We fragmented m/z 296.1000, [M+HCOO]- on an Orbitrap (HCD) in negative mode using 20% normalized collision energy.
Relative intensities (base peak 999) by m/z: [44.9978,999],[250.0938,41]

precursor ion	C11H14N5O5-
fragments	250.0938 C10H12N5O3-
neutral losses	CH2O2 (formic acid from the adduct) to 250.0938
formula	C10H13N5O3
rdbe	7
class	Purine nucleosides / Purine 3-deoxyribonucleosides
np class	Carbohydrates / Nucleosides
name	Cordycepin
smiles	Nc1ncnc2c1ncn2C1OC(CO)CC1O
reported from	Cordyceps militaris, Ophiocordyceps sinensis, Aspergillus nidulans
